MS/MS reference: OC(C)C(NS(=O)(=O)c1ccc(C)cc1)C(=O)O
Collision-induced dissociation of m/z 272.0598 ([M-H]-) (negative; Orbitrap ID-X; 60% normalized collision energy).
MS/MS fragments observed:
- faint, up to 5%: 170.0274 [C7H8NO2S-]
- moderate, 5 to 30%: 72.0085 [C2H2NO2-] 107.0497
- intense, over 30%: 155.0165 [C7H7O2S-] 63.9619 [O2S-] 91.0547 [C7H7-]
